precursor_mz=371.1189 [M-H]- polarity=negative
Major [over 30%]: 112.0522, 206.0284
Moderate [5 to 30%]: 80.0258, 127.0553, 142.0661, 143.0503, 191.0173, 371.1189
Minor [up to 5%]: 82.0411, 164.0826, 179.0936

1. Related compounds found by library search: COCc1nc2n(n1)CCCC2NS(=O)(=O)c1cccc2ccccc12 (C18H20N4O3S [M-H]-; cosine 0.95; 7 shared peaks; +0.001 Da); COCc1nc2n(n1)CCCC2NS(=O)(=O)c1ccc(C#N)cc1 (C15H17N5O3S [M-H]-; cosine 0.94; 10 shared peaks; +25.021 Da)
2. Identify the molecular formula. C18H20N4O3S
3. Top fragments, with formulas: 206.0284 C10H8NO2S-, 191.0173 C10H7O2S-, 179.0936 C8H11N4O-, 127.0553 C10H7-, 112.0522 C4H6N3O-, 80.0258 C3H2N3-
4. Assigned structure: COCc1nc2n(n1)CCCC2NS(=O)(=O)c1ccc2ccccc2c1
5. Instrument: Bruker timsTOF Pro 2
6. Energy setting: 40 eV
7. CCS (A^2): 187.7
